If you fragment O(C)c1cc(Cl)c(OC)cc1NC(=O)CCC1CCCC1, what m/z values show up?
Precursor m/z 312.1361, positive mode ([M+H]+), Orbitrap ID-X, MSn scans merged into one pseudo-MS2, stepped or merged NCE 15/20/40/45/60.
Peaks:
# STRONG, >30%
79.0539 [C6H7+]	130.0052	173.0237 [C10H5O3+]	188.0470 [C8H11ClNO2+]
# MEDIUM, 5-30%
55.0540 [C4H7+]	107.0851 [C8H11+]	158.0001	312.1354 [C16H23ClNO3+]
